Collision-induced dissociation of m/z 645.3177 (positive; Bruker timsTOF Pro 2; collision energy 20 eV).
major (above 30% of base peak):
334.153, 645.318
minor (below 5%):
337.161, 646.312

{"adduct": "[2M+Na]+", "neutral_mass": "311.1634", "formula": "C18H21N3O2", "rdbe": "10"}
